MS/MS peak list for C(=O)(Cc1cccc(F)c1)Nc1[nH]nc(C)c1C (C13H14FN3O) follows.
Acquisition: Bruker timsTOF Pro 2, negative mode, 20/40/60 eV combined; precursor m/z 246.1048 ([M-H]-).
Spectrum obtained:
[109.0462,46] "C7H6F-" / [135.0252,10] "C8H4FO-" / [136.0517,100] "C6H6N3O-" / [246.1056,15] "C13H13FN3O-"
Ion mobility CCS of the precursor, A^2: 159.2
